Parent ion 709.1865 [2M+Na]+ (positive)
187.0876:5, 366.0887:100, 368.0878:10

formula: C17H17N3O3S
rdbe: 11
groups: amide; aniline nitrogen; sulfonamide; benzene ring; pyridine
smiles: O=C(NCCS(=O)(=O)Nc1ccccc1)c1cc2ccccn2c1
instrument: Bruker timsTOF Pro 2
collision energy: 20/40/60 eV combined
ccs: 256.3
